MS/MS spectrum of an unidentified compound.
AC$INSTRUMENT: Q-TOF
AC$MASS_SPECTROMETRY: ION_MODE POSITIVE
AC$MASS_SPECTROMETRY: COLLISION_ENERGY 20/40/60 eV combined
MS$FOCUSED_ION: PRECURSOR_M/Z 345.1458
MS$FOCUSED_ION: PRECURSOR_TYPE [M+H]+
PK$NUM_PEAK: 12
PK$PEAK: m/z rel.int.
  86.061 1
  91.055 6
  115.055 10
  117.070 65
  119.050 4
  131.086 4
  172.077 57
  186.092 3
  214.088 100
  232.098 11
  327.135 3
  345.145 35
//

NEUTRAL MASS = 344.1372
PRECURSOR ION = C18H21N2O5+
FRAGMENTS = 214.088 C13H12NO2+, 172.077 C11H10NO+, 91.055 C7H7+
FORMULA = C18H20N2O5
RDBE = 10
GROUPS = carboxylic acid; amide; benzene ring; morpholine
SMILES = c1(-c2ccc(C)cc2)cnc(CCC(=O)N2CCOCC2C(=O)O)o1
